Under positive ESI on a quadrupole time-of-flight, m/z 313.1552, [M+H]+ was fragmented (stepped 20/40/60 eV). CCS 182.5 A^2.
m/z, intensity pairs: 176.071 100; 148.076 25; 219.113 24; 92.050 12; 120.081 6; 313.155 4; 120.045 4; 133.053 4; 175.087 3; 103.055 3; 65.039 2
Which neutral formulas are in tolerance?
C12H26Cl2N4O (-1.4 ppm), C18H20N2O3 (+1.7 ppm), C15H24ClF3O (+3.7 ppm), C14H26ClFO4 (-7.8 ppm), C13H26F2N2S2 (-8.4 ppm); 37 CHNOPSFCl formulas within 10 ppm
Candidate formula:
C18H20N2O3
Best-matching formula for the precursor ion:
C18H21N2O3+
Deduced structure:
CCC(=O)Nc1cccc(C(=O)NCCOc2ccccc2)c1
